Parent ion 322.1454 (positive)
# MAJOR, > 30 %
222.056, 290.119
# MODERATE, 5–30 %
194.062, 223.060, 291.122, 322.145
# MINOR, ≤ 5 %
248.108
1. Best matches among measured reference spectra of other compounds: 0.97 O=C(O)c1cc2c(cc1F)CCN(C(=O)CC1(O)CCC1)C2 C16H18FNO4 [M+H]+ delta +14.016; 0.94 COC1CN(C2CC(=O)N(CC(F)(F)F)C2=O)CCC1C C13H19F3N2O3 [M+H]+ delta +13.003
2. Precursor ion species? [M+H]+
3. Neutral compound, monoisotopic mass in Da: 321.1376
4. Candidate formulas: C10H20FN7O2S (-0.6 ppm), C17H20FNO4 (+1.5 ppm), C10H17F6N5 (-2.2 ppm), C13H19N7OS (+2.9 ppm), C11H22F3NO6 (-5.6 ppm); 37 CHNOPSFCl formulas within 10 ppm
5. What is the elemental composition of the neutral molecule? C17H20FNO4
6. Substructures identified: carboxylic acid; amide; methoxy; benzene ring; aryl fluoride
7. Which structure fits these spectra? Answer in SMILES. COC1(CC(=O)N2CCc3cc(F)c(C(=O)O)cc3C2)CCC1
8. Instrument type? Bruker timsTOF Pro 2
9. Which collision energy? 20 eV
10. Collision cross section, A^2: 177.8
